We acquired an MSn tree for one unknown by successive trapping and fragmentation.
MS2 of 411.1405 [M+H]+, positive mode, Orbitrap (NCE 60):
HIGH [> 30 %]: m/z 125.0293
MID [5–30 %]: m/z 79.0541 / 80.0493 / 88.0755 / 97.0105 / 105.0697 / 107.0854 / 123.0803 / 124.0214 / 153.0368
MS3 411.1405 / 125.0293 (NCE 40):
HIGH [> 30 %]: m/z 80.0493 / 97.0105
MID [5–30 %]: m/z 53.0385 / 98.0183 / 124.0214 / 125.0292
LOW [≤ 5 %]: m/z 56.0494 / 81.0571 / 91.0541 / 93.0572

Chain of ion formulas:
C19H27N2O4S2+, minus C13H20NO4S gives C6H7NS+
Neutral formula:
C19H26N2O4S2
Give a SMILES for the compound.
COc1cc(C)c(C)cc1S(=O)(=O)NCC(c1cccs1)N1CCOCC1
